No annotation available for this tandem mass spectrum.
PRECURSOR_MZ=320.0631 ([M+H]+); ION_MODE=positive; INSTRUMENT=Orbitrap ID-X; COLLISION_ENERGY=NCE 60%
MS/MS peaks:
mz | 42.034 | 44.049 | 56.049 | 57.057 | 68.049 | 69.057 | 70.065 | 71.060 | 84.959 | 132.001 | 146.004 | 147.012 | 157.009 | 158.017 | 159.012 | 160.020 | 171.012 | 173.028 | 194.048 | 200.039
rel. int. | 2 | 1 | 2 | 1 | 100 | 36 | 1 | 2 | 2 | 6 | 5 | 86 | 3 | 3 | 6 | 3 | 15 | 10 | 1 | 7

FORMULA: C12H15ClFN3O2S
SMILES: O=S(=O)(C1CC1)N1CCN(c2ncc(Cl)cc2F)CC1
